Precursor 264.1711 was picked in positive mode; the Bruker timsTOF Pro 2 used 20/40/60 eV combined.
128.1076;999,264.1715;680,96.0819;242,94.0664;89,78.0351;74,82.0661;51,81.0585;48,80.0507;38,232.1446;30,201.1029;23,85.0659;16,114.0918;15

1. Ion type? [M+H]+
2. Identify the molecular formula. C14H21N3O2
3. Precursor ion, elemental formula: C14H22N3O2+
4. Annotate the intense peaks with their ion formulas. 128.1076 C7H14NO+, 96.0819 C6H10N+, 94.0664 C6H8N+
5. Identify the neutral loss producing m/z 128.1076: C7H8N2O
6. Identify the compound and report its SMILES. COC1CC(CN(C)C(=O)c2ccccn2)N(C)C1
